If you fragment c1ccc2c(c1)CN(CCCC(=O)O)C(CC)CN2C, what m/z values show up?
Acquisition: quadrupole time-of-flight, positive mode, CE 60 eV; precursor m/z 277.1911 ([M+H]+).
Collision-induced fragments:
<peaks>
(91.055 75)
(117.057 19)
(118.066 100)
(120.081 26)
(132.081 55)
(134.097 46)
(144.080 36)
(158.097 24)
</peaks>
